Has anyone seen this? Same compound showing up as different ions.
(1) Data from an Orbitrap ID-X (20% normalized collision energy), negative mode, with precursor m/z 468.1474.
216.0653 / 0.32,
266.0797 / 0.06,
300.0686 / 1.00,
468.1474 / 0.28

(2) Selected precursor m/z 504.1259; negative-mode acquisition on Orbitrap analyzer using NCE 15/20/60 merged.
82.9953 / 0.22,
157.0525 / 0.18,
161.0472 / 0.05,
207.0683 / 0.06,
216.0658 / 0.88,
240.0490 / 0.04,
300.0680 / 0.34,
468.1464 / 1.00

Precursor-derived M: 469.1547 from 468.1474 as [M-H]-, 469.1565 from 504.1259 as [M+Cl]-.
{"formula": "C25H27NO6S", "fragments": "from the [M+Cl]- precursor, 468.1464 C25H26NO6S-; 240.0490 C14H10NOS-; 216.0658 C12H10NO3-", "smiles": "COC(=O)C1=C(C)NC2=C(C(=O)CC(c3cccs3)C2)C1c1ccc(OC)c(OC)c1OC"}
